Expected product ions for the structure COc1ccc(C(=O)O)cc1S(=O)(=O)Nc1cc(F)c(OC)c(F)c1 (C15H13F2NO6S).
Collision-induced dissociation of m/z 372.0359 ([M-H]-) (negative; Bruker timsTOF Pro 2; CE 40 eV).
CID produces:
105.0340 ... 4%, 107.0497 ... 10%, 121.0297 ... 60%, 122.0048 ... 3%, 141.0017 ... 2%, 142.0104 ... 3%, 143.0187 ... 100%, 149.0242 ... 10%,
151.0398 ... 11%, 158.0420 ... 46%, 170.0038 ... 2%, 215.0015 ... 21%, 313.0217 ... 7%, 357.0117 ... 5%
